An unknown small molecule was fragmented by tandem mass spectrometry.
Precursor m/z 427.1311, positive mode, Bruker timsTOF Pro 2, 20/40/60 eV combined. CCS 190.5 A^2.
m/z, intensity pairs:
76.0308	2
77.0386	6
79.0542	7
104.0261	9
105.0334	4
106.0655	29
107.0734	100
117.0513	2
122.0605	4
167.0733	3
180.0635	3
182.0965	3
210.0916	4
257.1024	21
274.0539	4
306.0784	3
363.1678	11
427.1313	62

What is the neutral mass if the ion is [M+H]+? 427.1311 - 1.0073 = 426.1238 Da.
Accurate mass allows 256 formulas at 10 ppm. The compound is C20H21F3N2O3S (+3.1 ppm, 10 rings plus double bonds).
Proposed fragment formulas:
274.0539 C14H12NO3S+, loss of C6H10F3N
107.0734 C7H9N+, loss of C13H13F3NO3S
106.0655 C7H8N+, loss of C13H14F3NO3S
105.0334 C7H5O+, loss of C13H17F3N2O2S; benzoyl
104.0261 C7H4O+, loss of C13H18F3N2O2S
79.0542 C6H7+, loss of C14H15F3N2O3S
77.0386 C6H5+, loss of C14H17F3N2O3S; phenyl
The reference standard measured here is N-(3-methylphenyl)-3-[3-(trifluoromethyl)piperidine-1-carbonyl]benzene-1-sulfonamide, C20H21F3N2O3S, Cc1cccc(NS(=O)(=O)c2cccc(C(=O)N3CCCC(C(F)(F)F)C3)c2)c1.
